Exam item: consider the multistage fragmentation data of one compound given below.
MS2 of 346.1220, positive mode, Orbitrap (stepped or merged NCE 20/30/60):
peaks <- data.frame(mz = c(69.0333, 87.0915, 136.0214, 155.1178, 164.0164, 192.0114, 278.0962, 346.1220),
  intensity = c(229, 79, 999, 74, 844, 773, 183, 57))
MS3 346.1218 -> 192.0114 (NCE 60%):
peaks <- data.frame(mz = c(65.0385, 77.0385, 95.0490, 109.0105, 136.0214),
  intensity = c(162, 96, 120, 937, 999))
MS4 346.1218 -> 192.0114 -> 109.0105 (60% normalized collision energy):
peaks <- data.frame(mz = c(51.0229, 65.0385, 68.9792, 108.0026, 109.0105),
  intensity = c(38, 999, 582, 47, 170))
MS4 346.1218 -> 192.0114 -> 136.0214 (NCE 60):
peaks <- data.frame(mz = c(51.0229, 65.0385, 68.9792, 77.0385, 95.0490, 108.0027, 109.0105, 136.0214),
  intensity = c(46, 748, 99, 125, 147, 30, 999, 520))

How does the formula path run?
C17H20N3O3S+ -(C8H14N2O)-> C9H6NO2S+ -(C2O2)-> C7H6NS+
{"adduct": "[M+H]+", "formula": "C17H19N3O3S", "smiles": "N1(C(=O)C2CC2)CCN(C(=O)Cn2c(=O)sc3ccccc32)CC1"}
